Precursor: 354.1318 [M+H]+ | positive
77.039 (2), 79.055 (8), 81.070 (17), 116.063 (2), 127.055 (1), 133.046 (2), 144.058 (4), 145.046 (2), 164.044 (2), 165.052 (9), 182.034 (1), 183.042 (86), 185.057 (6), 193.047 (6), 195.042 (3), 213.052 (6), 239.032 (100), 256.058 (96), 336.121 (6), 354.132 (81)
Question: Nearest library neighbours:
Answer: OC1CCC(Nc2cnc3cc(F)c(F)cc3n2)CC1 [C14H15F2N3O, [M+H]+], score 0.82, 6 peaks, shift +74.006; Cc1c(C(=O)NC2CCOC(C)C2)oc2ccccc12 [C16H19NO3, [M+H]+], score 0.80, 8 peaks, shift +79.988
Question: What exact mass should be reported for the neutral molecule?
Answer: 353.1239
Question: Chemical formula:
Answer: C18H18F3NO3
Question: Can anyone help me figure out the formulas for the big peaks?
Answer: 256.058 C12H9F3NO2+, 239.032 C12H6F3O2+, 183.042 C10H6F3+, 165.052 C10H7F2+, 81.070 C6H9+
Question: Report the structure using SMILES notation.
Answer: O=C(NC1CCC(O)CC1)c1ccc(-c2cccc(C(F)(F)F)c2)o1
Question: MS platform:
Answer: Bruker timsTOF Pro 2
Question: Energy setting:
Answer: stepped 20/40/60 eV
Question: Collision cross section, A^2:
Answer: 187.2
